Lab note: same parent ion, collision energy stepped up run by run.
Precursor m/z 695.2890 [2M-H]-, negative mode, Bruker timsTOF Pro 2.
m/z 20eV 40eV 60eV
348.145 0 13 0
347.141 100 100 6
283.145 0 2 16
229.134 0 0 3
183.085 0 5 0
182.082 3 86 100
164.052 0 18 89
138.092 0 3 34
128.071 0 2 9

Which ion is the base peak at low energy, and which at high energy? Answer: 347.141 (C18H20FN2O4-) and 182.082 (C9H12NO3-), respectively.
Formula	C18H21FN2O4
Smiles	O=C(O)C1CCCN(C(=O)CCN2C(=O)CCc3cc(F)ccc32)C1
